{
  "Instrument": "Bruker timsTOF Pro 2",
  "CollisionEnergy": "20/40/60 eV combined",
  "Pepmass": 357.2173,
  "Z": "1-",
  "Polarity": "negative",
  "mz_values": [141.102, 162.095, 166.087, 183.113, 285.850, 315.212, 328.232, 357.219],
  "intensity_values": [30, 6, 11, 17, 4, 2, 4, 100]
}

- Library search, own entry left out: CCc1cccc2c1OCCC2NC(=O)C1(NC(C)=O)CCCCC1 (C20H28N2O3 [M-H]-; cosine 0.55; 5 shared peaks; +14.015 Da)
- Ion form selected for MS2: [M-H]-
- So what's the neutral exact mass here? 358.2256
- Provide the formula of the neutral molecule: C21H30N2O3
- What's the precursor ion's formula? C21H29N2O3-
- What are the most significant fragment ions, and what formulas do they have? 183.113 C9H15N2O2-; 166.087 C9H12NO2-; 162.095 C10H12NO-; 141.102 C7H13N2O-
- Index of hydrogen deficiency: 8
- Annotation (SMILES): CC(=O)NC(C(=O)N1CCC(c2ccccc2CO)CC1)C1CCCC1
- Assigned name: N-(1-cyclopentyl-2-{4-[2-(hydroxymethyl)phenyl]piperidin-1-yl}-2-oxoethyl)acetamide
